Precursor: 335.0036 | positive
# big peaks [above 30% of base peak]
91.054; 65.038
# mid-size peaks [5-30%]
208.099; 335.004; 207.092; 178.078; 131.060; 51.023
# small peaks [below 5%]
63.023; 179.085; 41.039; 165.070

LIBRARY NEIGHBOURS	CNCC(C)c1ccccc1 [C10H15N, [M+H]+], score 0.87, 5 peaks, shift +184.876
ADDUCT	[M+H]+
FORMULA	C14H11IN2
FRAGMENTS	208.099 C14H12N2+; 207.092 C14H11N2+; 91.054 C7H7+
DIAGNOSTIC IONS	91.054 = benzyl/tropylium
GROUPS	benzene ring, pyrazole
SMILES	Ic1nn(Cc2ccccc2)c2ccccc12
NAME	1-benzyl-3-iodo-1H-indazole
INSTRUMENT	Orbitrap ID-X, MSn scans merged into one pseudo-MS2
COLLISION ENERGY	merged NCE 20/30/40/60
